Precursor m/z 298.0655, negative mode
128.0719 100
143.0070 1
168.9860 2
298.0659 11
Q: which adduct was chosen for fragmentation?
[M-H]-
Neutral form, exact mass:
299.0724
Candidate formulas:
C14H15ClFNO3 (+1.1 ppm), C10H14ClN7S (+2.6 ppm), C12H11F2N3O4 (+3.4 ppm), C11H13N3O7 (-8.6 ppm), C10H19FNO4PS (-9.6 ppm); 47 CHNOPSFCl formulas within 10 ppm
What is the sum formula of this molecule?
C14H15ClFNO3
What's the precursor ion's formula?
C14H14ClFNO3-
Peak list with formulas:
128.0719 C6H10NO2-
Inferred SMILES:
CC1(C(=O)O)CCN(C(=O)Cc2c(F)cccc2Cl)C1
Which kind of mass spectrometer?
Bruker timsTOF Pro 2
Collision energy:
20 eV
Collision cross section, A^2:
172.4
